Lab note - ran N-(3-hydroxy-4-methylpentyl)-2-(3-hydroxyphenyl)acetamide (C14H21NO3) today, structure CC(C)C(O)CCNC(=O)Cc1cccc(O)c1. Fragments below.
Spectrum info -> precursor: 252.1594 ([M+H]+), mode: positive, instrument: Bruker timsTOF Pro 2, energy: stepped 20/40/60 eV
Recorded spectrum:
77.040 205
83.086 201
100.113 295
107.050 999
135.045 64
152.071 168
164.071 79
234.150 628
